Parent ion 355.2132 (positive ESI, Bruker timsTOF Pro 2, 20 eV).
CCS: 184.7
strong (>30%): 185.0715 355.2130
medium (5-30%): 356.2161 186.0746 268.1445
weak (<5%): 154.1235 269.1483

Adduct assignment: [M+H]+. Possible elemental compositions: C20H26N4O2 (+1.0 ppm), C17H32F2O3S (+5.4 ppm), C13H31FN6S2 (+6.7 ppm), C15H32FN2O4P (-6.9 ppm), C18H25F3N4 (+7.9 ppm); 39 CHNOPSFCl formulas within 10 ppm. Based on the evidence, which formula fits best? C20H26N4O2. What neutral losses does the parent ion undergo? C4H9NO (morpholine) to 268.1445. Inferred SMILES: CC1C(N2CCOCC2)CCN1C(=O)c1cn(C)nc1-c1ccccc1. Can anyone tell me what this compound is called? 4-[(2R,3R)-2-methyl-1-(1-methyl-3-phenyl-1H-pyrazole-4-carbonyl)pyrrolidin-3-yl]morpholine.
